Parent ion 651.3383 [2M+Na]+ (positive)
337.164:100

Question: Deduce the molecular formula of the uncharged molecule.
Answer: C17H22N4O2
Question: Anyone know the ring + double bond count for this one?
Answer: 9
Question: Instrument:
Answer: Bruker timsTOF Pro 2
Question: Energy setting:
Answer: stepped 20/40/60 eV
Question: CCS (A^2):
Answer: 252.4
